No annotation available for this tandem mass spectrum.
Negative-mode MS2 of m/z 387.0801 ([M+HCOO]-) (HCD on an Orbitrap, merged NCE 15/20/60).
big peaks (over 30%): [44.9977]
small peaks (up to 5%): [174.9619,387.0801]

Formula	C15H19ClN2O3S
Smiles	O=C(NC1CCCC1)N1CC(S(=O)(=O)c2ccc(Cl)cc2)C1
